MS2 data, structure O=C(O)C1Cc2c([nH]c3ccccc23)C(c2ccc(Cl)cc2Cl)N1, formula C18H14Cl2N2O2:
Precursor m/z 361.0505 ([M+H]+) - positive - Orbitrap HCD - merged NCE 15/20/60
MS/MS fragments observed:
288.035 = 100 "C16H12Cl2N+"; 217.089 = 57 "C16H11N+"; 252.058 = 30 "C16H11ClN+"; 218.097 = 21 "C16H12N+"; 361.050 = 17 "C18H15Cl2N2O2+"; 253.065 = 10 "C16H12ClN+"; 74.024 = 8 "C2H4NO2+"; 238.042 = 7 "C15H9ClN+"; 188.071 = 6 "C11H10NO2+"; 130.065 = 4 "C9H8N+"; 251.050 = 2 "C16H10ClN+"; 274.019 = 2 "C15H10Cl2N+"; 142.065 = 2 "C10H8N+"
